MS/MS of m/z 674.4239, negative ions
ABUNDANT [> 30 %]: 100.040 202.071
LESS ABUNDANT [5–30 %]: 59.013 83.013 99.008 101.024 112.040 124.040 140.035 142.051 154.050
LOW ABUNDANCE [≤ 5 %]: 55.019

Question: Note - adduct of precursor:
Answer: [M-H]-
Question: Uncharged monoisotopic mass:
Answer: 675.4346
Question: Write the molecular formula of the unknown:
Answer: C38H61NO9
Question: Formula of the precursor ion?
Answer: C38H60NO9-
Question: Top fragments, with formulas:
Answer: 202.071 C8H12NO5-; 142.051 C6H8NO3-; 112.040 C5H6NO2-; 100.040 C4H6NO2-; 99.008 C4H3O3-
Question: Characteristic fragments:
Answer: 59.013 = acetate or sugar cross-ring ion
Question: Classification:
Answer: Lipids and lipid-like molecules > Prenol lipids > Terpene glycosides
Question: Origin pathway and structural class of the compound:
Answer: Terpenoids > Triterpenoids
Question: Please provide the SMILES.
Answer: C12CCC3(C)C(CC=C4C5CC(C)(C)CCC5(C(=O)O)C(O)CC43C)C1(C)CCC(OC1OC(CO)C(O)C(O)C1NC(C)=O)C2(C)C
Question: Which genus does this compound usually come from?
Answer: Tetrapleura
Question: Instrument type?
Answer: Orbitrap ID-X
Question: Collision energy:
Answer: NCE 45
